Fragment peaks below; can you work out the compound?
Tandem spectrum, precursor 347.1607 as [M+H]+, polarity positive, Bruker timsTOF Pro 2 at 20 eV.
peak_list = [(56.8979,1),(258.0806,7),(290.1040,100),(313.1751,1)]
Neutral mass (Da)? 346.1529. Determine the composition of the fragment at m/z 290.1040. C15H16NO5+. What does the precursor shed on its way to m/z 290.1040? C3H7N. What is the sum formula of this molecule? C18H22N2O5. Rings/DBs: 9. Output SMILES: COC(=O)C1CC(C(=O)Nc2ccc(OC)cc2C(=O)NC2CC2)C1. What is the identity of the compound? methyl 3-{[2-(cyclopropylcarbamoyl)-4-methoxyphenyl]carbamoyl}cyclobutane-1-carboxylate.
